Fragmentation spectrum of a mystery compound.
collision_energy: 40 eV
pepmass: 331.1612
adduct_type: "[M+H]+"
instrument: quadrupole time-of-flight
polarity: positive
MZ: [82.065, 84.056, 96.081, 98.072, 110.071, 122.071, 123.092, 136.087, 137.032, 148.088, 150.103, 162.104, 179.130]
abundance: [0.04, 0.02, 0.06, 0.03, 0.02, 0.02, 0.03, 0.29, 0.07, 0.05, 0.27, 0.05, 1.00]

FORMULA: C12H17F3N8
SMILES: Cc1nc(C2CCCCN2Cc2nnnn2CC(F)(F)F)n[nH]1
